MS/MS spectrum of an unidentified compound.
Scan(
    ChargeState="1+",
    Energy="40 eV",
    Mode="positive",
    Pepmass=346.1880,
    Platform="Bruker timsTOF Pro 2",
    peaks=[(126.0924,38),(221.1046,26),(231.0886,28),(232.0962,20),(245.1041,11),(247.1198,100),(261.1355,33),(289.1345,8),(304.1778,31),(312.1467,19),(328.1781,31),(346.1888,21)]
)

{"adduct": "[M+H]+", "neutral_losses": "H2O (water) to 328.1781, C2H2O (ketene) to 304.1778", "formula": "C17H23N5O3", "smiles": "COc1cc2nc(N3CCN(C(C)=O)CC3C)nc(N)c2cc1OC"}
